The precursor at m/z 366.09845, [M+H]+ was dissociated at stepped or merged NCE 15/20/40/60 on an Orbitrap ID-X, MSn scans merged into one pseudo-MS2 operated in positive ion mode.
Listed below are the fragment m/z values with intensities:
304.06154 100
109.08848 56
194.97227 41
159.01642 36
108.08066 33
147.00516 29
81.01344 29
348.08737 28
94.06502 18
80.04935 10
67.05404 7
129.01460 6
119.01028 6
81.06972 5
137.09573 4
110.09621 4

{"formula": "C15H18F3NO4S", "smiles": "CC(CC(=O)O)C1CCCN(S(=O)(=O)c2ccc(F)c(F)c2F)C1", "name": "3-[1-(2,3,4-trifluorobenzenesulfonyl)piperidin-3-yl]butanoic acid"}
